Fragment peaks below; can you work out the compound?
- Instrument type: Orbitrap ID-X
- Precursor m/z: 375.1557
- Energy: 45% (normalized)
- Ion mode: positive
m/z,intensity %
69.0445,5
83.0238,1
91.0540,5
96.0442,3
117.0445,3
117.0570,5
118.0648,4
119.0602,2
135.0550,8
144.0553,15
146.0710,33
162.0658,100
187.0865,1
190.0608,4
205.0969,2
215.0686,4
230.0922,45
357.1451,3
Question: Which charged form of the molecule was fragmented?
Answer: [M+H]+
Question: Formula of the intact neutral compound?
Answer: C20H18N6O2
Question: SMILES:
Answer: COc1cccc(-c2cc(NC(=O)c3cccc(-n4cccn4)n3)n(C)n2)c1
